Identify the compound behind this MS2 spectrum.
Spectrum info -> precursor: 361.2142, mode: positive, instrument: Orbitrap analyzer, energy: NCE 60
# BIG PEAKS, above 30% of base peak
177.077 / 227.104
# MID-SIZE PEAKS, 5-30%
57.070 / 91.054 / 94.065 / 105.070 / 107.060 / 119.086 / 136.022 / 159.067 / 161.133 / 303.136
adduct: [M+H]+
formula: C21H24N6
smiles: CC(c1ccc(CC(C)C)cc1)c1nc2nccc(-c3ccnn3C)n2n1
